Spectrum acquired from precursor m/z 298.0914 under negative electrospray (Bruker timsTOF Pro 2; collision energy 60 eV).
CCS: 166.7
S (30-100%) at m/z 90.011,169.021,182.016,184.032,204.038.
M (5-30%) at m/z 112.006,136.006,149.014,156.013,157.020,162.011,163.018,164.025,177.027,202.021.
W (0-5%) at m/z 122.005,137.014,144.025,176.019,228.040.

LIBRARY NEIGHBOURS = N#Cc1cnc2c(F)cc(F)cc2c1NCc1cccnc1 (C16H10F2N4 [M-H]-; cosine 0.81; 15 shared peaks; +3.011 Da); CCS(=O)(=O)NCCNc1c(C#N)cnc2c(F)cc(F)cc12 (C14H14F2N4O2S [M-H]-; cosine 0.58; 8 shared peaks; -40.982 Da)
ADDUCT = [M-H]-
NEUTRAL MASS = 299.0983
FORMULA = C15H11F2N5
FRAGMENTS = 204.038 C10H4F2N3-, 202.021 C10H2F2N3-, 184.032 C10H3FN3-, 182.016 C10HFN3-, 169.021 C10H2FN2-, 164.025 C10H2N3-, 163.018 C10HN3-, 157.020 C9H2FN2-
GROUPS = nitrile, benzene ring, pyridine, pyrazole, aryl fluoride
SMILES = C(#N)c1cnc2c(F)cc(F)cc2c1NCc1cnn(C)c1
